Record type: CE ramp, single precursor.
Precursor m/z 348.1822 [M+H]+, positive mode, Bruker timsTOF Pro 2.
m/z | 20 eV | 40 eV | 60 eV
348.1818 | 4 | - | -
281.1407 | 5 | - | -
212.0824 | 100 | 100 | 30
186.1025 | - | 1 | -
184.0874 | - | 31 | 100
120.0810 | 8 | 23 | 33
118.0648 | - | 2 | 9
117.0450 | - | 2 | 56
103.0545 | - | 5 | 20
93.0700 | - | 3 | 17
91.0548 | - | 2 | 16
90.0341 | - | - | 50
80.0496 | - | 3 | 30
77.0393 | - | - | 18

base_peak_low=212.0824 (C12H10N3O+); base_peak_high=184.0874 (C11H10N3+)
1. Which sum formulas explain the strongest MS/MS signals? 212.0824 C12H10N3O+, 184.0874 C11H10N3+, 120.0810 C8H10N+, 117.0450 C7H5N2+, 103.0545 C8H7+, 93.0700 C7H9+, 91.0548 C7H7+, 90.0341 C6H4N+
2. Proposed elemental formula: C20H21N5O
3. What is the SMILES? C1CC1c1n[nH]c(-c2ccc(C(=O)N3CCCC3c3ccc[nH]3)cc2)n1
